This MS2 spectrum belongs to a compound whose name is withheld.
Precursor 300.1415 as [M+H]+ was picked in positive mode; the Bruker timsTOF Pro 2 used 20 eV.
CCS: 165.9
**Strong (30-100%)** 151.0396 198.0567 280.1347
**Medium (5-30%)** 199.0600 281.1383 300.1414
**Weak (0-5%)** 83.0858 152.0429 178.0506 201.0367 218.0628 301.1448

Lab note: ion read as [M+H]+, so M = 300.1415 - 1.0073 = 299.1342 Da.
Accurate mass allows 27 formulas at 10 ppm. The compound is C15H19F2NO3 (+3.1 ppm, 6 rings plus double bonds).
Key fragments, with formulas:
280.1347 C15H19FNO3+, loss of hydrogen fluoride (FH)
201.0367 C9H7F2O3+, loss of C6H13N
198.0567 C9H9FNO3+, loss of C6H11F
151.0396 C8H7O3+, loss of C7H13F2N
Substructures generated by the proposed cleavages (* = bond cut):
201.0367 *C(=O)c1ccc(OC)cc1OC(F)F
151.0396 *Oc1cc(OC)ccc1C(*)=O
Our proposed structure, COc1ccc(C(=O)NCC2(C)CCC2)c(OC(F)F)c1, matches the formula C15H19F2NO3.
